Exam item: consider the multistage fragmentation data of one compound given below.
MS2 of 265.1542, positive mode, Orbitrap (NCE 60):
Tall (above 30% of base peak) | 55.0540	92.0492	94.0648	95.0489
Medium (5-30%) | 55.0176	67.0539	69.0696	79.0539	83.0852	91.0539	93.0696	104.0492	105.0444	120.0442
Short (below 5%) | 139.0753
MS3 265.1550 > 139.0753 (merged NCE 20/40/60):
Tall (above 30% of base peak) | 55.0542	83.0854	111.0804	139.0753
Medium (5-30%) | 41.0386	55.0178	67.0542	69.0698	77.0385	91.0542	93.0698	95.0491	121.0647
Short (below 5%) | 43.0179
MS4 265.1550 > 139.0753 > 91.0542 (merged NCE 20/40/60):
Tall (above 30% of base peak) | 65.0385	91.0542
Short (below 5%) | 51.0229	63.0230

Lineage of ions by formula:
C14H21N2O3+ -(C6H10N2O)-> C8H11O2+ -(CH4O2)-> C7H7+
{"adduct": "[M+H]+", "formula": "C14H20N2O3", "class": "Benzenoids > Benzene and substituted derivatives", "np_class": "Amino acids and Peptides; Small peptides; Dipeptides", "smiles": "O=C(CCCCCCC(=O)Nc1ccccc1)NO", "name": "Vorinostat"}
